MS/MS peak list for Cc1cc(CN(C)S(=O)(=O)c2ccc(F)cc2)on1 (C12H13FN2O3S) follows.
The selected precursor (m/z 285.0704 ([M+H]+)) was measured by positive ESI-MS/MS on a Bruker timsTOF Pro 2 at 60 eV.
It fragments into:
idx m/z Int. label
1 74.016 0.14
2 75.023 0.24 C6H3+
3 95.030 1.00 C6H4F+
4 123.036 0.03
CCS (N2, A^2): 162.1
